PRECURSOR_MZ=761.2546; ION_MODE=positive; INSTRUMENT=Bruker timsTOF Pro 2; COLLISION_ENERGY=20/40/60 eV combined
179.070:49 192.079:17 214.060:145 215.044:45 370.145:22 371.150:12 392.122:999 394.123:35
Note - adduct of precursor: [2M+Na]+. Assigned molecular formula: C19H19N3O5. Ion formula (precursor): C38H38N6NaO10+. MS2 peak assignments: 392.122 C19H19N3NaO5+, 214.060 C11H8N3O2+, 179.070 C10H11O3+. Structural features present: carboxylic acid, amide, methoxy, benzene ring, imidazole. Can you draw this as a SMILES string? c1cc(OC)ccc1C(CC(=O)O)NC(=O)Cn1c(=O)[nH]c2ccccc21.
